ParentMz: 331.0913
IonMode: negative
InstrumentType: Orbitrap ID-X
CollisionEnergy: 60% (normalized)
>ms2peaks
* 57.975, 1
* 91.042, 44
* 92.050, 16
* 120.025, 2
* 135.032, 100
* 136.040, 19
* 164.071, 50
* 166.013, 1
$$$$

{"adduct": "[M-H]-", "formula": "C17H17FN2O2S", "smiles": "CCOC(=O)c1ccc(NC(=S)NCc2ccc(F)cc2)cc1"}
